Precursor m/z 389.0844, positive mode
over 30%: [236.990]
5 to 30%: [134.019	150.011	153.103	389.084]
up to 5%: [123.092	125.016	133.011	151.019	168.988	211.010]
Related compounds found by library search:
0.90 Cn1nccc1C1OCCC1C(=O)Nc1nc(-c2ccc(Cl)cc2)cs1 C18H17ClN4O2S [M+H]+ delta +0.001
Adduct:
[M+H]+
What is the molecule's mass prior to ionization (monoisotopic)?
388.0761
Formulas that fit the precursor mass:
C21H18F2OS2 (+1.1 ppm), C9H21F4N4O2PS2 (-2.2 ppm), C18H17ClN4O2S (+2.7 ppm), C24H14F2OS (+9.7 ppm); 200 CHNOPSFCl formulas within 10 ppm
Give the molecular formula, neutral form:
C18H17ClN4O2S
Exercise: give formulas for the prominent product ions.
236.990 C10H6ClN2OS+; 211.010 C9H8ClN2S+; 153.103 C8H13N2O+; 125.016 C7H6Cl+
SMILES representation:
Cn1nccc1C1OCCC1C(=O)Nc1ncc(-c2ccc(Cl)cc2)s1
Instrument:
Bruker timsTOF Pro 2
Energy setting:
stepped 20/40/60 eV
Collision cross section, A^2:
195.1
